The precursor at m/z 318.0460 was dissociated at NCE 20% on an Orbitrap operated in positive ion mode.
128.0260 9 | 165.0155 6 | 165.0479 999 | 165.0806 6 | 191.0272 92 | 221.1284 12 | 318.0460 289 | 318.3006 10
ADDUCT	[M+H]+
NEUTRAL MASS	317.0390
CANDIDATE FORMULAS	C11H2F3N9 (+0.6 ppm), C15H12ClN3OS (-0.7 ppm), C10H9F2N5O3S (-2.2 ppm); 32 CHNOPSFCl formulas within 5 ppm
FORMULA	C15H12ClN3OS
SMILES	Cc1cccc2sc(NC(=O)Nc3ccc(Cl)cc3)nc12
